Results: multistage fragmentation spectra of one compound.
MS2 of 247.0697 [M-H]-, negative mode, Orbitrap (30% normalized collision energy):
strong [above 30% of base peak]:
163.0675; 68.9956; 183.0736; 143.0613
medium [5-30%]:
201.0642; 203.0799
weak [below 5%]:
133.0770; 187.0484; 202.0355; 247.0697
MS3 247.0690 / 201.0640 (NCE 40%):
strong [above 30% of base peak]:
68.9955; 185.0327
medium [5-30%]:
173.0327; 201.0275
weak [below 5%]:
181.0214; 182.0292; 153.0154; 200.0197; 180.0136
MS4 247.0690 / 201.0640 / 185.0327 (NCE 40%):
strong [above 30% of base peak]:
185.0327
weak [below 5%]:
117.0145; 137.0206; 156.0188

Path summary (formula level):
C10H10F3N2O2-, minus CH2O2 gives C9H8F3N2-, minus CH4 gives C8H4F3N2-
FORMULA: C10H11F3N2O2
SMILES: O=C(O)Cn1nc(C(F)(F)F)c2c1CCCC2
